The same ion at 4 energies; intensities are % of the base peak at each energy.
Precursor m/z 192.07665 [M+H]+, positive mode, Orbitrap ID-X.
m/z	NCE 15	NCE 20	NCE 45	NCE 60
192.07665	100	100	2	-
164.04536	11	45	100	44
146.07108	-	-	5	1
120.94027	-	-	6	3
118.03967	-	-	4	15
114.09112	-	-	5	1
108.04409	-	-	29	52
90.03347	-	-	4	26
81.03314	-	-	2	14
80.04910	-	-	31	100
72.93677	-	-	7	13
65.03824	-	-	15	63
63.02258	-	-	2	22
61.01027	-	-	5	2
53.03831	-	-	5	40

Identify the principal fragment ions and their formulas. 164.04536 C7H6N3O2+; 118.03967 C6H4N3+
Anyone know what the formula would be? C9H9N3O2
Which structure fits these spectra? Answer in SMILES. CCn1nnc2cc(C(=O)O)ccc21
